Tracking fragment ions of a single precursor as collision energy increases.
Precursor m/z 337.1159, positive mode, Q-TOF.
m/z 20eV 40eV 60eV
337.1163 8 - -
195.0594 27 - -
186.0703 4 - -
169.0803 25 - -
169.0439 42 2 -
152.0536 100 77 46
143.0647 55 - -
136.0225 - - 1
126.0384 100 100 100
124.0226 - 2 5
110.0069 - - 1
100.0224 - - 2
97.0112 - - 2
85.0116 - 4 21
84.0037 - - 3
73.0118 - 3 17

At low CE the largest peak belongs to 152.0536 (C8H10NS+); by high CE, 126.0384 (C6H8NS+) is largest.
Adduct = [M+H]+
Fragments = 195.0594 C9H11N2OS+, 169.0803 C8H13N2S+, 169.0439 C7H9N2OS+, 152.0536 C8H10NS+, 143.0647 C6H11N2S+, 126.0384 C6H8NS+
Formula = C15H20N4OS2
Smiles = Cc1cnc(C(C)NC(=O)NC(C)c2csc(C3CC3)n2)s1
